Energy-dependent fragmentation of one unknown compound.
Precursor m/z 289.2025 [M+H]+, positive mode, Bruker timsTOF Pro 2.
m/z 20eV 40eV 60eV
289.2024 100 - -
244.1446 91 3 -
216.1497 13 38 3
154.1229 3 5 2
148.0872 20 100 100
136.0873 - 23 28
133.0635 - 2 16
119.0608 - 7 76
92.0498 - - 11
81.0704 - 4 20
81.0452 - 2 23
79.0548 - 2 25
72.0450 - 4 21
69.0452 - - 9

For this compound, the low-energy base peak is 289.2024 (C16H25N4O+) and the high-energy base peak is 148.0872 (C8H10N3+).
1. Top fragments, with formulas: 244.1446 C14H18N3O+, 216.1497 C13H18N3+, 148.0872 C8H10N3+, 136.0873 C7H10N3+, 119.0608 C7H7N2+, 92.0498 C6H6N+, 81.0704 C6H9+, 81.0452 C4H5N2+
2. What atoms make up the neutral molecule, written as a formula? C16H24N4O
3. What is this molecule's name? 1-{[(2-cyclopropylpyrimidin-4-yl)amino]methyl}-N,N-dimethylcyclopentane-1-carboxamide
4. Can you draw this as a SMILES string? CN(C)C(=O)C1(CNc2ccnc(C3CC3)n2)CCCC1
